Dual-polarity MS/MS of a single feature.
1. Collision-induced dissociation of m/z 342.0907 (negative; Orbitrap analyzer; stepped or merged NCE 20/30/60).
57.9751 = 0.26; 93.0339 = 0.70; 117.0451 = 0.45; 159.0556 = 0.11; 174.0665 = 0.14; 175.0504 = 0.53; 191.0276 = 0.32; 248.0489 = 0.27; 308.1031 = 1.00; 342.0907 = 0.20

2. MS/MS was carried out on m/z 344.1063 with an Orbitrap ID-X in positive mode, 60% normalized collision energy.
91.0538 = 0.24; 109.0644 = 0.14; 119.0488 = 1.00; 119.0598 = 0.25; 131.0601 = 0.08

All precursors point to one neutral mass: 343.0980 from 342.0907 as [M-H]-; 343.0990 from 344.1063 as [M+H]+.
- Anyone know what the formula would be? C17H17N3O3S
- Interpreted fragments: from the [M+H]+ precursor, 131.0601 C8H7N2+, 119.0598 C7H7N2+, 119.0488 C8H7O+, 109.0644 C7H9O+, 91.0538 C7H7+
- Give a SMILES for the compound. Cc1ccc(C(=O)NNC(=S)NC(=O)COc2ccccc2)cc1
